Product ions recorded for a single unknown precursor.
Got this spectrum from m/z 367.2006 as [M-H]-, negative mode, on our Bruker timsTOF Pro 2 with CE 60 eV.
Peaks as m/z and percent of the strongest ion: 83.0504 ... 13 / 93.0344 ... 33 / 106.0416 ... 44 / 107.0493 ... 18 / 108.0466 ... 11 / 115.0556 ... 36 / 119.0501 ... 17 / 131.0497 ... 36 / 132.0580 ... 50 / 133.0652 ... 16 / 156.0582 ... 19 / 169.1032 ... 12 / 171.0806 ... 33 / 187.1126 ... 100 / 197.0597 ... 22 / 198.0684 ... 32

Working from [M-H]-: M = 367.2006 + 1.0073 = 368.2079 Da.
Accurate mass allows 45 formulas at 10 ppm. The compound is C22H28N2O3 (-5.7 ppm, 10 rings plus double bonds).
Fragment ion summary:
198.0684 C13H10O2-, loss of C9H17N2O
197.0597 C13H9O2-, loss of C9H18N2O
187.1126 C13H15O-, loss of C9H12N2O2
171.0806 C12H11O-, loss of C10H16N2O2
132.0580 C9H8O-, loss of C13H19N2O2
131.0497 C9H7O-, loss of C13H20N2O2
115.0556 C9H7-, loss of C13H20N2O3
106.0416 C7H6O-, loss of C15H21N2O2
93.0344 C6H5O-, loss of C16H22N2O2
Assign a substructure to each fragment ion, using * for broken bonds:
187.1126 *C1CC12CC(C)(C)Oc1ccccc12
132.0580 *c1ccccc1OC(*)(C)C
93.0344 *Oc1ccccc1*
ID: Cc1noc(C)c1C(C)CNC(=O)C1CC12CC(C)(C)Oc1ccccc12  FORMULA: C22H28N2O3
